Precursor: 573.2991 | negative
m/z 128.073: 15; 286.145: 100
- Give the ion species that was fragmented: [2M-H]-
- Chemical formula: C17H21NO3
- SMILES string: CC1(C(=O)O)CCN(C(=O)C2CCCc3ccccc32)C1
- Which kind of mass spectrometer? Bruker timsTOF Pro 2
- Collision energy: 40 eV
- CCS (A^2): 237.6
